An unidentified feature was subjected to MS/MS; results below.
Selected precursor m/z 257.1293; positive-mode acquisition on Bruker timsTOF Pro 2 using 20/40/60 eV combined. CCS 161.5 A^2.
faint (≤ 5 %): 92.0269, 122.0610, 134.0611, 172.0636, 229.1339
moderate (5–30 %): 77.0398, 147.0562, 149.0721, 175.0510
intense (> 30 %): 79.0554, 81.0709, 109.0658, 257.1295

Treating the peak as [M+H-CH3OH]+ leaves a neutral of 257.1293 + 31.0189 = 288.1482 Da.
Q: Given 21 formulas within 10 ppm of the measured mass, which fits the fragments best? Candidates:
C13H21FN2O4 -1.0 ppm, 92%
C16H20N2O3 +2.9 ppm, 100%
C10H21N6O2P +6.5 ppm, 99%
C9H17FN8O2 +8.3 ppm, 99%
Rather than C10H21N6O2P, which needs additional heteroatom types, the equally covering C16H20N2O3 is selected (+2.9 ppm, RDBE 8).
What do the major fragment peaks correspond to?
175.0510 C9H7N2O2+, loss of C6H10
149.0721 C8H9N2O+, loss of C7H8O
147.0562 C8H7N2O+, loss of C7H10O
109.0658 C7H9O+, loss of C8H8N2O
81.0709 C6H9+, loss of C9H8N2O2
79.0554 C6H7+, loss of C9H10N2O2
77.0398 C6H5+, loss of C9H12N2O2; phenyl
All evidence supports C16H20N2O3 with the connectivity COc1ccc(-c2noc(C3(OC)CCCCC3)n2)cc1.
